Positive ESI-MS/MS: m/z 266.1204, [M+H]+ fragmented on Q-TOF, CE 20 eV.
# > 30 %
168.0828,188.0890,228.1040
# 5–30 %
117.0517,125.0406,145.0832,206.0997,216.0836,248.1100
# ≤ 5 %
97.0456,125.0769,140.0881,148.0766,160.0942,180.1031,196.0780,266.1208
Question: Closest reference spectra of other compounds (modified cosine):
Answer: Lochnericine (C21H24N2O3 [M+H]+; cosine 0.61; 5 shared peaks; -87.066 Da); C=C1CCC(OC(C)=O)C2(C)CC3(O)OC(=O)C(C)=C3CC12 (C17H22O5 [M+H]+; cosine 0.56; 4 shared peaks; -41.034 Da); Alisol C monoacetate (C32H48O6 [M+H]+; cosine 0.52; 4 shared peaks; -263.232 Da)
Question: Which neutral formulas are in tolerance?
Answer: C11H17F2NO4 (+2.1 ppm), C7H16FN7OS (+3.8 ppm), C7H19N7S2 (-4.6 ppm), C11H21Cl2N3 (+7.1 ppm), C10H15N7S (+8.1 ppm); 14 CHNOPSFCl formulas within 10 ppm
Question: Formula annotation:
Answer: C11H17F2NO4
Question: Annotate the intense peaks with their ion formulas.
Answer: 248.1100 C11H16F2NO3+; 216.0836 C10H12F2NO2+; 206.0997 C9H14F2NO2+; 188.0890 C9H12F2NO+; 168.0828 C6H12F2NO2+; 117.0517 C6H7F2+
Question: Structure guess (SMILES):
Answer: COC(=O)C(C)NC(=O)C(F)(F)C1(O)CCCC1
